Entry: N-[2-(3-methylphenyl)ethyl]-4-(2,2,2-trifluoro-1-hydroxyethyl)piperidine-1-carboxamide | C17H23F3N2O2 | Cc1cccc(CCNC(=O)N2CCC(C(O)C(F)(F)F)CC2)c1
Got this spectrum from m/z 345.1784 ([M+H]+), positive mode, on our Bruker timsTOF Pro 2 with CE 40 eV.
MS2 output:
109.0451|23; 119.0859|21; 129.0516|41; 149.0578|42; 150.0535|31; 172.0575|34; 184.0952|100; 210.0743|27
Ion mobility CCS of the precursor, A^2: 177.5
